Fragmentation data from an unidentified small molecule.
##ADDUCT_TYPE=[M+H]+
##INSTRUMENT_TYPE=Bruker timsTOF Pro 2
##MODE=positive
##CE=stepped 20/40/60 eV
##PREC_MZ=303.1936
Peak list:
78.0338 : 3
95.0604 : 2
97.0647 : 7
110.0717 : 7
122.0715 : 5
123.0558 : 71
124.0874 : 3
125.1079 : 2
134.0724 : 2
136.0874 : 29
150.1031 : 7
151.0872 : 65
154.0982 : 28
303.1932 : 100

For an [M+H]+ ion, the uncharged species has mass 303.1936 - 1.0073 = 302.1863 Da.
Accurate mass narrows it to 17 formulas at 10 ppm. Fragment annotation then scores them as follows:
C12H23FN6O2 -1.1 ppm, 100%
C15H22N6O +2.7 ppm, 100%
C13H27N4O2P -2.8 ppm, 100%
Tied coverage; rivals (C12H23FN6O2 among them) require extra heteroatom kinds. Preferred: C15H22N6O, +2.7 ppm, RDBE 8.
Product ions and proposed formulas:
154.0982 C7H12N3O+, loss of C8H11N3
151.0872 C8H11N2O+, loss of C7H12N4
150.1031 C8H12N3+, loss of C7H11N3O
136.0874 C7H10N3+, loss of C8H13N3O
123.0558 C6H7N2O+, loss of C9H16N4
Conclusion: 1-ethyl-3,5-dimethyl-N-{2-methyl-5H,6H,7H,8H-[1,2,4]triazolo[1,5-a]pyridin-6-yl}-1H-pyrazole-4-carboxamide, C15H22N6O, CCn1nc(C)c(C(=O)NC2CCc3nc(C)nn3C2)c1C.
